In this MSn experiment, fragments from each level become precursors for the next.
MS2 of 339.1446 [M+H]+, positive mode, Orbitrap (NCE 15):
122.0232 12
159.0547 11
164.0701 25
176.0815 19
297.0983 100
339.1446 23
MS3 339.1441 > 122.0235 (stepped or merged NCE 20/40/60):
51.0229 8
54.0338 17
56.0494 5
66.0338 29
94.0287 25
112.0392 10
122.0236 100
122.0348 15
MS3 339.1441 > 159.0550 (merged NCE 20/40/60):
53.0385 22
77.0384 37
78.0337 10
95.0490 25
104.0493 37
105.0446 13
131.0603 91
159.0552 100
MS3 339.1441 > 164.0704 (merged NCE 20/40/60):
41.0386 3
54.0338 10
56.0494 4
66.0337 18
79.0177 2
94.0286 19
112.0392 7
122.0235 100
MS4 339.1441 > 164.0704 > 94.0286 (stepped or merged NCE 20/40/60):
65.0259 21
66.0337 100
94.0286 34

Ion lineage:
C18H19N4O3+ -(C12H15N3O)-> C6H4NO2+
C18H19N4O3+ -(C9H12N2O2)-> C9H7N2O+
C18H19N4O3+ -(C9H9N3O)-> C9H10NO2+ -(C4H6O)-> C5H4NO+
So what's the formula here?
C18H18N4O3
Compound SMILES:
CC(C)Oc1ccc(C(=O)NCc2nccnc2-c2ccco2)cn1
